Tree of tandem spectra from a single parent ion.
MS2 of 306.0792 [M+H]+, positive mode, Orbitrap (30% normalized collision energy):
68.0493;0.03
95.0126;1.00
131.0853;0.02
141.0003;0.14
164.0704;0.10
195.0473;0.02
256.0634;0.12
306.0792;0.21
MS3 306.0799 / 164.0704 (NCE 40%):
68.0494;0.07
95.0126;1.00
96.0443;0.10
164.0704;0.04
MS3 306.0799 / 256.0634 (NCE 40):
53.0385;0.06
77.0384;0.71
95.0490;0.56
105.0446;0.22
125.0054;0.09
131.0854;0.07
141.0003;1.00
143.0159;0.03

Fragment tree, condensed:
C15H16NO4S+, minus C6H6O2S gives C9H10NO2+
C15H16NO4S+, minus C4H2 gives C11H14NO4S+
FORMULA: C15H15NO4S
SMILES: O=C(c1ccco1)N1CCC(S(=O)(=O)c2ccccc2)C1
